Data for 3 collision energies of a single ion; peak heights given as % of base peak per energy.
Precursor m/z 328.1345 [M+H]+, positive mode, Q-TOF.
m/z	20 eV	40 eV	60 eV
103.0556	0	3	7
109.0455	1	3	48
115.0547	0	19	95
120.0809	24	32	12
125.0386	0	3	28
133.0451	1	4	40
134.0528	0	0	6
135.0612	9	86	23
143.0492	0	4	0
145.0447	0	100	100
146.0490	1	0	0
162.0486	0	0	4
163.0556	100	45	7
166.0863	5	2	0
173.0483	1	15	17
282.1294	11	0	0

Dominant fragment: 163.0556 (C10H8FO+) at low energy, 145.0447 (C10H6F+) at high energy.
1. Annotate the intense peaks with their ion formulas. 282.1294 C18H17FNO+, 163.0556 C10H8FO+, 145.0447 C10H6F+, 135.0612 C9H8F+, 133.0451 C9H6F+, 125.0386 C10H5+, 120.0809 C8H10N+, 115.0547 C9H7+
2. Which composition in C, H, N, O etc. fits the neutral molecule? C19H18FNO3
3. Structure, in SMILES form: O=C(O)C(Cc1ccccc1)NC(=O)C1CC1c1ccc(F)cc1
